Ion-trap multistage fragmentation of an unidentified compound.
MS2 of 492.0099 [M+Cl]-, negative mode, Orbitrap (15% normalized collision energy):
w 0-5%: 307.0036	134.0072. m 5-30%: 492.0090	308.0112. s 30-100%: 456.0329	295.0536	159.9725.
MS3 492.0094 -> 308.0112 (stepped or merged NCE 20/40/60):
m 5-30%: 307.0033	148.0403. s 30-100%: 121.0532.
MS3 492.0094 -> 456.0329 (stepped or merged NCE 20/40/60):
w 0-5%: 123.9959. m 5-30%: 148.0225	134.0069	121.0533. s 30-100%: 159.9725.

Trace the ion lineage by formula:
C22H17Cl3N3O2S- -(ClH)-> C22H16Cl2N3O2S-
Question: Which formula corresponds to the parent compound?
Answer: C22H17Cl2N3O2S
Question: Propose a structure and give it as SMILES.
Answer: Cc1cc(OCc2nc3ccccc3s2)ccc1NC(=O)Nc1ccc(Cl)c(Cl)c1
Question: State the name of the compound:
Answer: diflapolin
